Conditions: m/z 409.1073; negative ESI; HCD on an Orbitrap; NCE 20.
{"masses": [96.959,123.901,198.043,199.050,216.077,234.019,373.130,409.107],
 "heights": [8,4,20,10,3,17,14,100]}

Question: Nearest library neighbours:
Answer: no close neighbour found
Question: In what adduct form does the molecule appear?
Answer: [M-H]-
Question: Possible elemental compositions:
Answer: C21H19ClN4O3 (0.0 ppm), C20H19N4O4P (+0.5 ppm), C19H24ClN2O4P (-4.0 ppm); 113 CHNOPSFCl formulas within 5 ppm
Question: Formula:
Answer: C21H19ClN4O3
Question: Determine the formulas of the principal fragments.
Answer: 373.130 C21H17N4O3-; 216.077 C11H10N3O2-; 199.050 C11H7N2O2-
Question: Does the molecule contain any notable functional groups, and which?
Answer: amide, benzene ring, aryl chloride
Question: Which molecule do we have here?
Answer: N-[3-(N-{[3-(2-chlorophenyl)-5-methyl-4-isoxazolyl]carbonyl}ethanehydrazonoyl)phenyl]acetamide
Question: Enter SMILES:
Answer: o1nc(-c2ccccc2Cl)c(C(=O)NN=C(C)c2cccc(NC(C)=O)c2)c1C
